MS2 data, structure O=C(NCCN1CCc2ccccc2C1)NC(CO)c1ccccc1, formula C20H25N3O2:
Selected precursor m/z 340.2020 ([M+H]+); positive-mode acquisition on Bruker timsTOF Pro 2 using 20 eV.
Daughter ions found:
Dominant, over 30%: m/z 340.203 203.119 177.139 207.113
Intermediate, 5 to 30%: m/z 160.113 87.056
Ion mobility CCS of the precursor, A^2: 186.2
